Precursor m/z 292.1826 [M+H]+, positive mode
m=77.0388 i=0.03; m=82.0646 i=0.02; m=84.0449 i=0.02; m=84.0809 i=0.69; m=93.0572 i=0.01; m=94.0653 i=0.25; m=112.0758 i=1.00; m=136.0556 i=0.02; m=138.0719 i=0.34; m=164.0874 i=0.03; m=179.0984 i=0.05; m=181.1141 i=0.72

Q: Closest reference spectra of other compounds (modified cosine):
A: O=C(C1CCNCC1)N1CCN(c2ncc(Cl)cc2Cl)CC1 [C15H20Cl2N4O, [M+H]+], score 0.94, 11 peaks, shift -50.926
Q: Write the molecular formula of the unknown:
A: C16H22FN3O
Q: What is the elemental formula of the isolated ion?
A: C16H23FN3O+
Q: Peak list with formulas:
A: 181.1141 C10H14FN2+, 138.0719 C8H9FN+, 112.0758 C6H10NO+, 94.0653 C6H8N+, 84.0809 C5H10N+
Q: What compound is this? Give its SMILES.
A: O=C(C1CCNCC1)N1CCN(c2ccc(F)cc2)CC1
Q: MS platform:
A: Bruker timsTOF Pro 2
Q: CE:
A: 40 eV
Q: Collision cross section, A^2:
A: 176.0
